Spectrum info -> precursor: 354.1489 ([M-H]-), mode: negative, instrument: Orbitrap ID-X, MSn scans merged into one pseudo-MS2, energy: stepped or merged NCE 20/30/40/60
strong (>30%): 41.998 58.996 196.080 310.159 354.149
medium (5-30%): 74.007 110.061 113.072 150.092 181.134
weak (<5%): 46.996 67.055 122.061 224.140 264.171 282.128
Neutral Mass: 355.1566
Precursor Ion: C16H24N3O4S-
Neutral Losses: CO2 (carbon dioxide) to 310.159
Formula: C16H25N3O4S
Smiles: O=C(NC1CSC(C(=O)O)C1)C1CCN(C(=O)N2CCCC2)CC1
